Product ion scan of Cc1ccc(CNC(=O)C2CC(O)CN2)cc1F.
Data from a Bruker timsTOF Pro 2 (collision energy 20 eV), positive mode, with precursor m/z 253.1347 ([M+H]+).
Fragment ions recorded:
above 30% of base peak: 86.0603 253.1351
5-30%: 123.0608 208.1136
below 5%: 68.0498 140.0872
